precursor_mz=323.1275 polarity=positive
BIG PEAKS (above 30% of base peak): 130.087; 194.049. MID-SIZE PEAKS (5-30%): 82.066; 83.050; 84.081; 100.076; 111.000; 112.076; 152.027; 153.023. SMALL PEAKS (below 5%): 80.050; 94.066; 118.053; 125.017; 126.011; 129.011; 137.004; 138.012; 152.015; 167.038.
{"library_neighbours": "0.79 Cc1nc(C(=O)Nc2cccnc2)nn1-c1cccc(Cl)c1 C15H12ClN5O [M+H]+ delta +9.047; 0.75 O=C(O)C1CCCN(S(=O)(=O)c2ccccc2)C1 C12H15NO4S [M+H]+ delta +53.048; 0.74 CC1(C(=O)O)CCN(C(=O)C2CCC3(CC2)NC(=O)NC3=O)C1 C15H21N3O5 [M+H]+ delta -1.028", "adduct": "[M+H]+", "candidate_formulas": "C12H19F5O4 (-0.4 ppm), C15H19ClN4O2 (+1.8 ppm), C11H23N4O3PS (-8.1 ppm), C10H21F3N2O4S (+8.7 ppm); 57 CHNOPSFCl formulas within 10 ppm", "formula": "C15H19ClN4O2", "fragments": "194.049 C9H9ClN3+; 130.087 C6H12NO2+; 111.000 C6H4Cl+; 83.050 C5H7O+; 82.066 C5H8N+", "groups": "alcohol; tertiary amine; benzene ring; pyrrolidine; aryl chloride", "smiles": "Cn1c(CN2CC(O)CC2CO)nnc1-c1ccc(Cl)cc1", "instrument": "Bruker timsTOF Pro 2", "collision_energy": "60 eV", "ccs": "177.7"}
